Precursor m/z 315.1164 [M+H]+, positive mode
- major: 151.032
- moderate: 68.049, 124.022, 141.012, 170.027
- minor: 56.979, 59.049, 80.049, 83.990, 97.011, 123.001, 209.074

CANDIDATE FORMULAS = C15H12F2N6 (-0.1 ppm), C17H18N2O2S (+0.7 ppm), C8H19ClN6O5 (-4.5 ppm); 26 CHNOPSFCl formulas within 5 ppm
FORMULA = C17H18N2O2S
FRAGMENTS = 151.032 C7H7N2S+, 141.012 C5H5N2OS+, 124.022 C6H6NS+, 123.001 C5H3N2S+, 68.049 C4H6N+, 59.049 C3H7O+
GROUPS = amide, benzene ring, thiazole
SMILES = CC1COc2ccccc2CN1C(=O)c1csc(C2CC2)n1
INSTRUMENT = Orbitrap ID-X
COLLISION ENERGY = NCE 60%
